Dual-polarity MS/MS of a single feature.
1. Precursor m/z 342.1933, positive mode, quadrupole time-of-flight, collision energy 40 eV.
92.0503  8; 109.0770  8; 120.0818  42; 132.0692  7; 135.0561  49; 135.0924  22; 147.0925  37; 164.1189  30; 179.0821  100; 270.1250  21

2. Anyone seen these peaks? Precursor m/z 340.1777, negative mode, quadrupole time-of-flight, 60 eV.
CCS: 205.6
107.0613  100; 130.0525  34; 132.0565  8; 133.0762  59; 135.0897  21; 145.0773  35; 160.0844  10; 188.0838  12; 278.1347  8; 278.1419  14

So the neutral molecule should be 341.1860 from 342.1933 as [M+H]+, 341.1850 from 340.1777 as [M-H]-.
- Empirical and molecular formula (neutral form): C18H23N5O2
- Fragment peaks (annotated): from the [M-H]- precursor, 278.1419 C16H16N5-, 145.0773 C9H9N2-, 133.0762 C8H9N2-, 130.0525 C8H6N2-, 107.0613 C6H7N2-
- Output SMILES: CCc1ncc2c(n1)CCN(C(=O)c1n[nH]c3c1CC(C)OC3C)C2
